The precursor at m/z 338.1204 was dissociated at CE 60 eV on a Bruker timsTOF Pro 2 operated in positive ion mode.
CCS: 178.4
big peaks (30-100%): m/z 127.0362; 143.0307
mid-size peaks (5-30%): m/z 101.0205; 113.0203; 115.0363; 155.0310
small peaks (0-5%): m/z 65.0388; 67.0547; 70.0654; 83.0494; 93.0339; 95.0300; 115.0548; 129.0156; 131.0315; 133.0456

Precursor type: [M+H]+
State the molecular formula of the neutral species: C17H17F2NO4
In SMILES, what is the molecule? O=C(O)C1(C(=O)N2CCC(Oc3cc(F)cc(F)c3)C2)CC=CC1
